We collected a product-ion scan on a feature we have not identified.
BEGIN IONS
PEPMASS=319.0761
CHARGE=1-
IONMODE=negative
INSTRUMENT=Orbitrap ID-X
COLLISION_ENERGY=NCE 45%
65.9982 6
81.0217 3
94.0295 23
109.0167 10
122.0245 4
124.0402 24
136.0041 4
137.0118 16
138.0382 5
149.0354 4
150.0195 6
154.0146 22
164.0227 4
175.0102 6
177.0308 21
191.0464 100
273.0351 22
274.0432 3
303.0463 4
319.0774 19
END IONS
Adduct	[M-H]-
Neutral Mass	320.0831
Precursor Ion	C15H15N2O4S-
Fragments	191.0464 C9H7N2O3-, 124.0402 C6H6NO2-, 94.0295 C5H4NO-
Formula	C15H16N2O4S
Rdbe	9
Groups	amide, methoxy, pyridine, morpholine, thiophene
Smiles	COc1cc(=O)[nH]cc1C(=O)N1CCOC(c2ccsc2)C1
